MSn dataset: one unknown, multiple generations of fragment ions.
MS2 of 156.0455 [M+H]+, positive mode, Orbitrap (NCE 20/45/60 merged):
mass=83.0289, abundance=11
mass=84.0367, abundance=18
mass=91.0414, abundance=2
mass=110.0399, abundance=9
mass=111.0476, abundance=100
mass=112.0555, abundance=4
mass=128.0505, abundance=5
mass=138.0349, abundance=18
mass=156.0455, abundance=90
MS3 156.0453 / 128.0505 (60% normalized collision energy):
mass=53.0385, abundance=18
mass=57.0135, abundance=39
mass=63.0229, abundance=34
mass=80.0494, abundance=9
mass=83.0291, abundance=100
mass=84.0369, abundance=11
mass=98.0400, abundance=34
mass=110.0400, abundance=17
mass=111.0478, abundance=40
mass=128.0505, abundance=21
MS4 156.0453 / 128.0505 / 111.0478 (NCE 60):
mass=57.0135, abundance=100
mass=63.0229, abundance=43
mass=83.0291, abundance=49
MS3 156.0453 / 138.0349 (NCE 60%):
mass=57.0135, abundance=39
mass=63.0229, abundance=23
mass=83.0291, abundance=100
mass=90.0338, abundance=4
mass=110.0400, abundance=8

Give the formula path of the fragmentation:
C7H7FNO2+, minus CO gives C6H7FNO+, minus HO gives C6H6FN+
C7H7FNO2+, minus H2O gives C7H5FNO+
- Identify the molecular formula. C7H6FNO2
- What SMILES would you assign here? O=C(O)Cc1cncc(F)c1
